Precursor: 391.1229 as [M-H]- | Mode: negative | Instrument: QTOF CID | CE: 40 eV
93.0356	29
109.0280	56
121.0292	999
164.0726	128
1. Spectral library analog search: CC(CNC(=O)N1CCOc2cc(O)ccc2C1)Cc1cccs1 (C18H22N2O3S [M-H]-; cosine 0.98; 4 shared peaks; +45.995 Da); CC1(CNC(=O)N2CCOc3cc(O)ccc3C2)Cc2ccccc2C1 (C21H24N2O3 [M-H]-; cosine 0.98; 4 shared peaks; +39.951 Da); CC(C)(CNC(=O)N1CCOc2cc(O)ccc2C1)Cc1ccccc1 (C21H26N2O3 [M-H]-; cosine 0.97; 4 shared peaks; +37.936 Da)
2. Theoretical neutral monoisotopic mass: 392.1303
3. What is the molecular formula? C20H22ClFN2O3
4. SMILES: CC(C)(CNC(=O)N1CCOc2cc(O)ccc2C1)c1cccc(Cl)c1F
